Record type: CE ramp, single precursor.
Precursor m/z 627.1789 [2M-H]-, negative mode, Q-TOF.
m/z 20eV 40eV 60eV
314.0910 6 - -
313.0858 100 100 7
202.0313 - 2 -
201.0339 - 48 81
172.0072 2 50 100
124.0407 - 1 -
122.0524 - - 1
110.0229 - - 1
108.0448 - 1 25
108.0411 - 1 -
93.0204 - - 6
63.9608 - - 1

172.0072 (C6H6NO3S-) becomes the base peak at high energy, while 313.0858 (C13H17N2O5S-) holds that role at low energy.
Fragment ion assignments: 313.0858 C13H17N2O5S-; 201.0339 C7H9N2O3S-; 172.0072 C6H6NO3S-; 108.0448 C6H6NO-. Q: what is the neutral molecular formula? C13H18N2O5S. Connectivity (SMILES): COc1cncc(S(=O)(=O)N(C)C2(C(=O)O)CCCC2)c1. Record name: 1-(N-methyl-5-methoxypyridine-3-sulfonamido)cyclopentane-1-carboxylic acid.
